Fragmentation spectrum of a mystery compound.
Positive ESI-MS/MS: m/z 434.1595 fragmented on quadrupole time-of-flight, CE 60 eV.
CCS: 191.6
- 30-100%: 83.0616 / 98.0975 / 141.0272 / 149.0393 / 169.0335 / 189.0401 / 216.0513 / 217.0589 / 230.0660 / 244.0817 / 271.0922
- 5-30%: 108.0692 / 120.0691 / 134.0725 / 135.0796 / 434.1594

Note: [M+H]+ assumed; M = 434.1595 - 1.0073 = 433.1522 Da.
Mass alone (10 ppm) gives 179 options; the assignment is C16H22F3N7O2S, error +3.3 ppm, RDBE 8.
Sub-formulas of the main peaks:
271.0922 C10H10F3N6+, loss of C6H13NO2S
244.0817 C9H9F3N5+, loss of C7H14N2O2S
230.0660 C8H7F3N5+, loss of C8H16N2O2S
98.0975 C6H12N+, loss of C10H11F3N6O2S
83.0616 C4H7N2+, loss of C12H16F3N5O2S
Annotated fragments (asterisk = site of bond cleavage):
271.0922 *N1CCN(c2ccc3nnc(C(F)(F)F)n3n2)CC1
98.0975 *N1CCCCCC1
83.0616 *N1CCN(*)CC1
Output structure O=S(=O)(N1CCCCCC1)N1CCN(c2ccc3nnc(C(F)(F)F)n3n2)CC1, formula C16H22F3N7O2S.
